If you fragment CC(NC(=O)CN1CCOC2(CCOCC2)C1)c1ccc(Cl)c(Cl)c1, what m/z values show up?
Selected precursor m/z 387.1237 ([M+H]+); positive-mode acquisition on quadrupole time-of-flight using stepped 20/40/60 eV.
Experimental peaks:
strong (>30%): 172.9929 387.1238
medium (5-30%): 101.0715 102.0472 137.0161 170.1187 273.0561 291.0678
